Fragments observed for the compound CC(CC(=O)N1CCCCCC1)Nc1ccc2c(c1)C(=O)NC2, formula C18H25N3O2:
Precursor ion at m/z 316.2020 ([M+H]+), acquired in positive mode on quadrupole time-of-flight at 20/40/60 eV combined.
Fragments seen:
dominant (>30%):
142.123 [C8H16NO+] / 175.087 [C10H11N2O+]
intermediate (5-30%):
105.070 / 126.092 [C7H12NO+] / 132.081 [C9H10N+] / 146.061 [C9H8NO+] / 168.139 [C10H18NO+] / 316.202 [C18H26N3O2+]
Collision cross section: 180.9
